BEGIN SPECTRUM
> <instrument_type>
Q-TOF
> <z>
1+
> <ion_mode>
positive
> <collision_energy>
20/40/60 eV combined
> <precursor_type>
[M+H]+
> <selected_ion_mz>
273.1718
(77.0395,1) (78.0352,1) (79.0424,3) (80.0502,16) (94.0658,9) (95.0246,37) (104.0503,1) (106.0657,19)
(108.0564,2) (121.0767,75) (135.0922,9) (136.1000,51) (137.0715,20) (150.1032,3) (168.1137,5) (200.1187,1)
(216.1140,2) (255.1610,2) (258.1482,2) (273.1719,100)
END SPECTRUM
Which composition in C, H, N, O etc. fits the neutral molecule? C15H20N4O. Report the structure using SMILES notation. CC(c1ccncc1)N(C)C(=O)c1ccn(C(C)C)n1.
